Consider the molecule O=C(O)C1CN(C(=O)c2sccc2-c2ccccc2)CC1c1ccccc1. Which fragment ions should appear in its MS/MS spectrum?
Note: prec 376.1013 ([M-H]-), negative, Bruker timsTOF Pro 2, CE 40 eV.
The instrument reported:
mz,intensity,formula
117.070,11,C9H9-
133.011,15,
159.027,100,C10H7S-
CCS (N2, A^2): 200.4
